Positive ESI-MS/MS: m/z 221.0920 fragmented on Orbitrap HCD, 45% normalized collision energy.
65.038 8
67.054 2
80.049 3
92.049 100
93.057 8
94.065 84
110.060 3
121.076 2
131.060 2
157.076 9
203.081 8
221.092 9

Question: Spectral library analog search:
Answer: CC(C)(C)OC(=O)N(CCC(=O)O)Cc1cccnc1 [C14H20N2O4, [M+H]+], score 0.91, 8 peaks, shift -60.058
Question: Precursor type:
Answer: [M+H]+
Question: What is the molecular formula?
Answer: C11H12N2O3
Question: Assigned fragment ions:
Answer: 157.076 C10H9N2+; 94.065 C6H8N+; 92.049 C6H6N+
Question: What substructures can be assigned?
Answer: carboxylic acid; lactam; pyridine
Question: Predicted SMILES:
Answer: O=C(O)C1CC(=O)N(Cc2cccnc2)C1
